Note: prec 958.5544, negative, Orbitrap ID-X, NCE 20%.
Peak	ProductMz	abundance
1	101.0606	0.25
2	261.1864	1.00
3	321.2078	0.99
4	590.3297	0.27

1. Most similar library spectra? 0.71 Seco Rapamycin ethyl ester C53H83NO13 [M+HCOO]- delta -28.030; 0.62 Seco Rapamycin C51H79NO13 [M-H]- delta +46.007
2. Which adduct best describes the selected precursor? [M+HCOO]-
3. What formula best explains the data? C51H79NO13
4. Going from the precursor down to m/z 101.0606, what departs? C47H71NO13
5. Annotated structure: COC1CC2CCC(C)C(O)(O2)C(=O)C(=O)N2CCCCC2C(=O)OC(C(C)CC2CCC(O)C(OC)C2)CC(=O)C(C)C=C(C)C(O)C(OC)C(=O)C(C)CC(C)C=CC=CC=C1C
6. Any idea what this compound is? Rapamycin
